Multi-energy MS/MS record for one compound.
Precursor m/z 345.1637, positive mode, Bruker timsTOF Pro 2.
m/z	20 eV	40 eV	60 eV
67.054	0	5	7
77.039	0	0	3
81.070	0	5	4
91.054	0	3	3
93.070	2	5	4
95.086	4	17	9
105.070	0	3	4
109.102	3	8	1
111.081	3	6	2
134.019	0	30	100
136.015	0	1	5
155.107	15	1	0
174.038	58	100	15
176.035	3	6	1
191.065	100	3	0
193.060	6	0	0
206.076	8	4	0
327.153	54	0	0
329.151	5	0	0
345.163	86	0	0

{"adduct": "[M+H]+", "fragments": "327.153 C19H23N2OS+, 191.065 C10H11N2S+, 174.038 C10H8NS+, 155.107 C9H15O2+, 95.086 C7H11+", "formula": "C19H24N2O2S", "smiles": "CCC1CC(CC(=O)NCc2nc(-c3ccccc3)cs2)CCO1"}
